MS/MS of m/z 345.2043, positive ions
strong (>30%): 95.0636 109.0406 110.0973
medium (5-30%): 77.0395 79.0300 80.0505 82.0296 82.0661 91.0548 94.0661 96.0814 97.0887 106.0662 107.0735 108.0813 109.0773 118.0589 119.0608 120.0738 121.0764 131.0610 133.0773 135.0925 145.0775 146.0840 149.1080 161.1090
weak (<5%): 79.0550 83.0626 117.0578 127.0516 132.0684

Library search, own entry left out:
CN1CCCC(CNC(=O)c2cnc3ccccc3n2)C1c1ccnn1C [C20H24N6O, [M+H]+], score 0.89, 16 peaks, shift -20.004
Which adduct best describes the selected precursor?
[M+H]+
Which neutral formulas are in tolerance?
C19H27F3O2 (+2.1 ppm), C17H24N6O2 (+2.8 ppm), C21H28O4 (-5.0 ppm), C22H26F2O (+5.4 ppm), C16H31F3O2S (-7.7 ppm); 38 CHNOPSFCl formulas within 10 ppm
Predicted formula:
C17H24N6O2
What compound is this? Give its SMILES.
O(C)c1cncc(C(=O)NCC2CCCN(C)C2c2ccnn2C)n1
Can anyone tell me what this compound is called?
6-methoxy-N-{[(2R,3S)-1-methyl-2-(1-methyl-1H-pyrazol-5-yl)piperidin-3-yl]methyl}pyrazine-2-carboxamide
Which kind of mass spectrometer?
Bruker timsTOF Pro 2
Collision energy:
60 eV
CCS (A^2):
186.5
